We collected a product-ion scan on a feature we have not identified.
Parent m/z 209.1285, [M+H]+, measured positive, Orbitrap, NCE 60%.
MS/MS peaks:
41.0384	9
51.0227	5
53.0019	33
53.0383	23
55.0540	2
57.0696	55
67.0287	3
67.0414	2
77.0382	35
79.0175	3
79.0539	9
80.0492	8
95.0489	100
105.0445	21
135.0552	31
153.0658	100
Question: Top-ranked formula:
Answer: C11H16N2O2
Question: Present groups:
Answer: carboxylic acid; pyrazole
Question: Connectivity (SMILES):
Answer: CC(C)(C)n1nc(C(=O)O)cc1C1CC1
